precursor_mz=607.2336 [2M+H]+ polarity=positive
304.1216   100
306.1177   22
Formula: C16H18ClN3O
Instrument: Bruker timsTOF Pro 2
Collision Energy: 20 eV
Ccs: 251.2
